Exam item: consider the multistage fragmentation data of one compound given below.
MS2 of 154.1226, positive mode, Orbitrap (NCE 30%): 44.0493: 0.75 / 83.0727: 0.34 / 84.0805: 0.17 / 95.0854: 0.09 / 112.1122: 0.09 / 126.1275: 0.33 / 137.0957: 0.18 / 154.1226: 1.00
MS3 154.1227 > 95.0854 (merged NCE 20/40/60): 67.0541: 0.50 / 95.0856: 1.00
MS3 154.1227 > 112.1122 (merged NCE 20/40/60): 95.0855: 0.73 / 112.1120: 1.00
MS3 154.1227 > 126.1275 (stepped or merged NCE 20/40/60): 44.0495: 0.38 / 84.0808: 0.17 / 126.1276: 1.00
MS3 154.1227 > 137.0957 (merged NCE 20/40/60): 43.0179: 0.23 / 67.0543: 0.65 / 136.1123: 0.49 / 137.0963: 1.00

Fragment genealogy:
C9H16NO+ -(C2H5NO)-> C7H11+
C9H16NO+ -(C2H2O)-> C7H14N+
C9H16NO+ -(CO)-> C8H16N+
C9H16NO+ -(H3N)-> C9H13O+
1. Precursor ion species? [M+H-H2O]+
2. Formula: C9H17NO2
3. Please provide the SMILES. CC(C)(C(=O)O)C1CCCNC1
